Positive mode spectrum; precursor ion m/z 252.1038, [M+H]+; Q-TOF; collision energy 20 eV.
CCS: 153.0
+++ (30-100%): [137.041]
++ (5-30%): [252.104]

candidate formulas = C6H14FN7OS (+0.3 ppm), C13H14FNO3 (+3.0 ppm), C8H15ClFN5O (+6.4 ppm); 15 CHNOPSFCl formulas within 10 ppm
formula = C13H14FNO3
smiles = c1(C)ccc(C(=O)N2CCC(C(=O)O)C2)c(F)c1
name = 1-(2-fluoro-4-methylbenzoyl)pyrrolidine-3-carboxylic acid
